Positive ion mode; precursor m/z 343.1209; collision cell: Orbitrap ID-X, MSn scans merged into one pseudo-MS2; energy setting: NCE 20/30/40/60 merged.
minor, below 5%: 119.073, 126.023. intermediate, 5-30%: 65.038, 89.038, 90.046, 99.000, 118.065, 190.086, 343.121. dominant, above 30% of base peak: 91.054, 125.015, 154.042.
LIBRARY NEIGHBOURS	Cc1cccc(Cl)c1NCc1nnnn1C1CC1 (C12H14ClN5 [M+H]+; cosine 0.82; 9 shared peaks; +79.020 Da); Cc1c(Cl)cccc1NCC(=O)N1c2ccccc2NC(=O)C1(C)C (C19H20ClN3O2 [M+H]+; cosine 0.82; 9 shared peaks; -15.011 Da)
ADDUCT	[M+H]+
FORMULA	C19H19ClN2O2
PRECURSOR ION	C19H20ClN2O2+
FRAGMENTS	190.086 C11H12NO2+, 154.042 C8H9ClN+, 125.015 C7H6Cl+, 91.054 C7H7+, 89.038 C7H5+
DIAGNOSTIC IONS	125.015 = chlorobenzyl; 91.054 = benzyl/tropylium
NAME	N-benzyl-1-(3-chloro-2-methylphenyl)-5-oxopyrrolidine-3-carboxamide
SMILES	Cc1c(Cl)cccc1N1CC(C(=O)NCc2ccccc2)CC1=O
